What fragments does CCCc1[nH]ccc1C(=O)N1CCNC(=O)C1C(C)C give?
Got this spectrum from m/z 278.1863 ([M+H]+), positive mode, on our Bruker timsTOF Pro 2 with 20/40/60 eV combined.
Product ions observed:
s [above 30% of base peak]:
136.0761
m [5-30%]:
79.0423, 80.0499, 93.0579, 107.0371, 108.0813, 115.1234, 179.1182, 250.1916, 278.1868
Collision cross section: 164.3
